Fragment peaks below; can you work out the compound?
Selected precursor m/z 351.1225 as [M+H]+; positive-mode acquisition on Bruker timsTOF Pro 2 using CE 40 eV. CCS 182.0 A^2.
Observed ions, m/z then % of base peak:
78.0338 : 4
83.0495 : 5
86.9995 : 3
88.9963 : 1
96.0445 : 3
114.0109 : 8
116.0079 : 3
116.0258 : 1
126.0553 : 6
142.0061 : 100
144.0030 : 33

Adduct [M+H]+ -> M = 351.1225 - 1.0073 = 350.1152 Da
A 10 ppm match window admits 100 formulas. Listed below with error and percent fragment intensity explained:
C11H16F2N6O5 +0.6 ppm, 100%
C16H19ClN4O3 +1.9 ppm, 100%
C15H19N4O4P +2.4 ppm, 100%
C14H18N6O3S -2.5 ppm, 100%
C14H15FN6O4 +3.8 ppm, 100%
The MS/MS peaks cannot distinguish C16H19ClN4O3 from C11H16F2N6O5. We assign C16H19ClN4O3 (+1.9 ppm error, RDBE 9).
Annotated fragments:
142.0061 C6H5ClNO+, loss of C10H15N3O2
126.0553 C6H8NO2+, loss of C10H12ClN3O
114.0109 C5H5ClN+, loss of C11H15N3O3
83.0495 C5H7O+, loss of C11H13ClN4O2
78.0338 C5H4N+, loss of C11H16ClN3O3
Cleavage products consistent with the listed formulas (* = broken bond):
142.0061 *C(=O)c1cc(Cl)cn1C
126.0553 *C(=O)NCC1CCOC1*
114.0109 *c1cc(Cl)cn1C
83.0495 *CC1CCOC1*
Compound: Cn1cc(Cl)cc1C(=O)NCC1CCOC1c1nc(C2CC2)no1; Formula: C16H19ClN4O3
